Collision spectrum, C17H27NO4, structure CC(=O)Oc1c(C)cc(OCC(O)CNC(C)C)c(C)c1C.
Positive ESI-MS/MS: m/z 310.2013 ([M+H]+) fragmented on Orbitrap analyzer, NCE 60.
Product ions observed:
56.049 [100] / 135.080 [45] / 58.065 [37] / 74.060 [37] / 72.080 [34] / 165.091 [28] / 176.083 [22] / 191.107 [13] / 116.107 [12] / 107.085 [12] / 145.101 [12] / 137.096 [10]
